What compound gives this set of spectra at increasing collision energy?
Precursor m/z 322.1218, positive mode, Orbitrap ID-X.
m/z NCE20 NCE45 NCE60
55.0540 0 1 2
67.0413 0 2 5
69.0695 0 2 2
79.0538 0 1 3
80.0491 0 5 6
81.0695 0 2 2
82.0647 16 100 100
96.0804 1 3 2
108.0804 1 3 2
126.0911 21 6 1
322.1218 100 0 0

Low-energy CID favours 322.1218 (C15H20N3O3S+), whereas high-energy CID favours 82.0647 (C5H8N+).
ADDUCT: [M+H]+
FRAGMENTS: 82.0647 C5H8N+
FORMULA: C15H19N3O3S
SMILES: CS(=O)(=O)c1ccc(-c2noc(CCC3CCNC3)n2)cc1
